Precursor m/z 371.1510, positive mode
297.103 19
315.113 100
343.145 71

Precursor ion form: [M+H]+. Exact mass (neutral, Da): 370.1441. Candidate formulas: C19H19FN4O3 (-1.1 ppm), C18H27Cl2F3 (-1.3 ppm), C21H23ClN2O2 (-2.9 ppm), C18H26O6S (-3.5 ppm), C17H19ClN8 (+4.3 ppm); 45 CHNOPSFCl formulas within 5 ppm. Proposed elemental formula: C19H19FN4O3. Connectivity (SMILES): CCOC(=O)c1cn(CC)c2cc(-n3cc(C4CC4)nn3)c(F)cc2c1=O. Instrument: Orbitrap ID-X. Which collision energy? NCE 15.
